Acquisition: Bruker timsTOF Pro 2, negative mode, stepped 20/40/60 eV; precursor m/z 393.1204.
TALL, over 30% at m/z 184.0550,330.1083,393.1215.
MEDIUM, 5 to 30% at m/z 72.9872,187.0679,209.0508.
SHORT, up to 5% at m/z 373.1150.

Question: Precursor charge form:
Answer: [M-H]-
Question: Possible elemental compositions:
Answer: C18H20F2N4O2S (+0.4 ppm), C26H16F2N2 (-1.2 ppm), C10H28Cl2N8S2 (+5.4 ppm), C12H23ClN8O3S (-6.5 ppm), C15H24F2N4O2S2 (-8.1 ppm); 161 CHNOPSFCl formulas within 10 ppm
Question: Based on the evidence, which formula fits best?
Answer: C18H20F2N4O2S
Question: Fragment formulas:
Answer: 373.1150 C18H18FN4O2S-, 330.1083 C17H17FN3OS-, 209.0508 C8H9N4OS-, 187.0679 C11H8FN2-, 184.0550 C7H10N3OS-
Question: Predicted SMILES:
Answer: O=C(Nc1nnc(C2CCOCC2)s1)NC1(c2ccc(F)cc2F)CCC1
